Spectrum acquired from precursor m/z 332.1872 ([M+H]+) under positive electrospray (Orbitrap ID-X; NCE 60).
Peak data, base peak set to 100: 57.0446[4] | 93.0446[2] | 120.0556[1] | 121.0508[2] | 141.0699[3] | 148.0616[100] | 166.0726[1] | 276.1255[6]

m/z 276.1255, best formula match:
C16H14N5+
Which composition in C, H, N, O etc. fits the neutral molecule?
C20H21N5
Unsaturation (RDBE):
13
Groups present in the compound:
aniline nitrogen; benzene ring; pyrazole; pyrimidine
Best-matching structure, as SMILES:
CC(C)(C)n1nc(Cc2cccc3ccccc23)c2c(N)ncnc21
